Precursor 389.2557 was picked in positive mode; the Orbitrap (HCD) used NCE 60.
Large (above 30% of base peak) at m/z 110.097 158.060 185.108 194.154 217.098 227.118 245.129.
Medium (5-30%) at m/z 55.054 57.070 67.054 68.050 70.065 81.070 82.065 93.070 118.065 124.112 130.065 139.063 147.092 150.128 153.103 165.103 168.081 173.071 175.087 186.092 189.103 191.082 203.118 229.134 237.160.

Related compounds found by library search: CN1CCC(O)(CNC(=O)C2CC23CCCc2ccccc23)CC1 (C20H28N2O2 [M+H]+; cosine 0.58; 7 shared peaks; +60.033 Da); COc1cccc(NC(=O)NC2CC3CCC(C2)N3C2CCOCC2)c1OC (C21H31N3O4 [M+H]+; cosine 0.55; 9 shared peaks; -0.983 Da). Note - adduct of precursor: [M+H]+. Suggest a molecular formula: C21H32N4O3. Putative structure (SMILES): CC(=O)Nc1ccc(C(=O)NCCCN2CCOCC2)c(N2CCCCC2)c1. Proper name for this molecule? 4-ACETAMIDO-N-[3-(MORPHOLIN-4-YL)PROPYL]-2-(PIPERIDIN-1-YL)BENZAMIDE.
